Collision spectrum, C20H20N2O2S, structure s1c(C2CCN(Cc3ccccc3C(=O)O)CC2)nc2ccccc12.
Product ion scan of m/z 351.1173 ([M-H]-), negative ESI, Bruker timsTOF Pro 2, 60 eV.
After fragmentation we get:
big peaks: 134.007	148.022	215.066
mid-size peaks: 77.040	116.051	123.014	124.022	188.056
small peaks: 118.065	130.066	142.066	174.037
Ion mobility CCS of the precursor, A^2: 194.9
